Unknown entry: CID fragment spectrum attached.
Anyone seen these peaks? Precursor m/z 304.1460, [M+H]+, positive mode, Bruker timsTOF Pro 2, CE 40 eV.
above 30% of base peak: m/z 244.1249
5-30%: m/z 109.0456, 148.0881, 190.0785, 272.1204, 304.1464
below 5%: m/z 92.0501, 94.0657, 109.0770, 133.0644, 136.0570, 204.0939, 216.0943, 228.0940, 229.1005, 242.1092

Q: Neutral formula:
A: C16H18FN3O2
Q: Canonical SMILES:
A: COC(=O)C1CCc2nnc(Cc3ccccc3F)n2CC1
